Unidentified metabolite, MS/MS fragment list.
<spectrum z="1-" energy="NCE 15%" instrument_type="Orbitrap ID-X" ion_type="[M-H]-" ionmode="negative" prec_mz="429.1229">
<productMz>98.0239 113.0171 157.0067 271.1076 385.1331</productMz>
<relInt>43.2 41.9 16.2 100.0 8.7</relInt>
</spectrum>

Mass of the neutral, [M-H]- basis: 429.1229 + 1.0073 = 430.1302 Da
Within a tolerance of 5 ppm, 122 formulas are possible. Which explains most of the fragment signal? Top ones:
C15H23ClN8O3S -0.1 ppm, 96%
C12H26N6O7S2 -0.6 ppm, 96%
C18H24F2N4O2S2 -1.6 ppm, 100%
C20H22N4O5S -2.1 ppm, 100%
Parsimony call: C20H22N4O5S (-2.1 ppm, RDBE 12) beats C18H24F2N4O2S2, which covers the fragments equally but needs more heteroatom kinds.
Main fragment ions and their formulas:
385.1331 C19H21N4O3S-, loss of carbon dioxide (CO2)
113.0171 C4H5N2S-, loss of C16H16N2O5
98.0239 C4H4NO2-, loss of C16H17N3O3S
Fragment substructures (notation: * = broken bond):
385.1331 *CCC(=O)Nc1nc(C)c(C(=O)NCCc2c[nH]c3ccc(OC)cc23)s1
113.0171 *Nc1nc(C)c(*)s1
98.0239 *NC(=O)CCC(*)=O
Compound: EiM08-26631. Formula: C20H22N4O5S. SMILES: COc1ccc2[nH]cc(CCNC(=O)c3sc(NC(=O)CCC(=O)O)nc3C)c2c1.
